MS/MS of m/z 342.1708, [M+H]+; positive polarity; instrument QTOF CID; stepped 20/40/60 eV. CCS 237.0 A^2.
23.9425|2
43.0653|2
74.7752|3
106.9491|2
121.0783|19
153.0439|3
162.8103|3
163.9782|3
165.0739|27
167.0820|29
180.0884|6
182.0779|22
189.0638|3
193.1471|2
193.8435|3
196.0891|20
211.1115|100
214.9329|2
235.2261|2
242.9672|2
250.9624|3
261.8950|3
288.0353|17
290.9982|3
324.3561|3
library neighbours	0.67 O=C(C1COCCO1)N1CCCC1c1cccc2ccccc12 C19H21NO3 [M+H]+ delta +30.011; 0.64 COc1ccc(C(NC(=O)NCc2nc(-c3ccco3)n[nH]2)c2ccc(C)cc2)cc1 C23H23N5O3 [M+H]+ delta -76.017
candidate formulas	C13H29ClN3O3P (+0.1 ppm), C20H23NO4 (+2.4 ppm), C15H21F2N5O2 (-8.2 ppm), C13H28FN3O2S2 (+8.3 ppm), C10H27N7O2S2 (-9.5 ppm); 40 CHNOPSFCl formulas within 10 ppm
formula	C20H23NO4
smiles	COc1ccccc1-c1ccc(C(C)NC(=O)C(C)(C)C(=O)O)cc1
